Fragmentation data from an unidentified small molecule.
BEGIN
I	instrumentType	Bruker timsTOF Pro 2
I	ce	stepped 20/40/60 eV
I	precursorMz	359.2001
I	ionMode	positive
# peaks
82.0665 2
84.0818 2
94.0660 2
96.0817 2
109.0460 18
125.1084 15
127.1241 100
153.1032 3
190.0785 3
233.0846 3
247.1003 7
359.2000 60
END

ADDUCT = [M+H]+
FORMULA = C18H23FN6O
SMILES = CN1CC2CN(C(=O)NCc3ncn(Cc4cccc(F)c4)n3)CC2C1
